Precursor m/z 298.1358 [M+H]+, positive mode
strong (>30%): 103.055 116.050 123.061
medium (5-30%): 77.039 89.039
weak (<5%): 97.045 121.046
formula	C17H16FN3O
smiles	N#Cc1ccc(CNC(=O)NCCc2cccc(F)c2)cc1
instrument	Bruker timsTOF Pro 2
collision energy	40 eV
ccs	171.2
